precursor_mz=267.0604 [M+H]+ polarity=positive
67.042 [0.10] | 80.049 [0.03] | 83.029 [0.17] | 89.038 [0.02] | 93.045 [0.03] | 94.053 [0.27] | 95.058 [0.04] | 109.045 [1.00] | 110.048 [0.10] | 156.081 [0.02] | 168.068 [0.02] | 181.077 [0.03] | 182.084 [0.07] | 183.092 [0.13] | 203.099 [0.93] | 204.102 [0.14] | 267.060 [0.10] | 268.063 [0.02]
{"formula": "C12H11FN2O2S", "fragments": "109.045 C7H6F+; 94.053 C5H6N2+", "diagnostic_ions": "109.045 = fluorobenzyl", "smiles": "O=S(=O)(Cc1ccc(F)cc1)Nc1cccnc1", "instrument": "Bruker timsTOF Pro 2", "collision_energy": "20/40/60 eV combined", "ccs": "154.3"}
